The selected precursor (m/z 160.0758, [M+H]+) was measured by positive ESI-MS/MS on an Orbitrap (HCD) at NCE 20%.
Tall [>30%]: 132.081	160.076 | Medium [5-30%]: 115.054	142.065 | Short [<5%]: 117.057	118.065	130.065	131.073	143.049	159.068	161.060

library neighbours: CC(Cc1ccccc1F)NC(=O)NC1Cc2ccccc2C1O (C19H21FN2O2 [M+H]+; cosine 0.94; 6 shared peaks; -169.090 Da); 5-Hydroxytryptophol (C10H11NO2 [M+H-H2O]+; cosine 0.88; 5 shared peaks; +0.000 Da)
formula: C10H9NO
groups: aniline nitrogen; benzene ring; furan
smiles: Nc1cccc(-c2ccco2)c1
name: 3-(furan-2-yl)aniline
